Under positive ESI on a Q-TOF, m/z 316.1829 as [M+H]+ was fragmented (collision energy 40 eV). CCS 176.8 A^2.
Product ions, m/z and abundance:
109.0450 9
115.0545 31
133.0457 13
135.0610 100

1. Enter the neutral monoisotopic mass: 315.1747
2. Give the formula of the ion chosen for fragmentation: C18H23FN3O+
3. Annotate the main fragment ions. 135.0610 C9H8F+, 133.0457 C9H6F+, 115.0545 C9H7+, 109.0450 C7H6F+
4. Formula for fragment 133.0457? C9H6F+
5. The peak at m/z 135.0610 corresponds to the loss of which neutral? C9H15N3O
6. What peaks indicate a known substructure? 109.0450 = fluorobenzyl
7. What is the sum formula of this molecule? C18H22FN3O
8. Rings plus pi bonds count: 9
9. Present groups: secondary amine, benzene ring, imidazole, aryl fluoride
10. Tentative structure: c1cnc(C2OCCC2NCC=Cc2ccc(F)cc2)n1CC
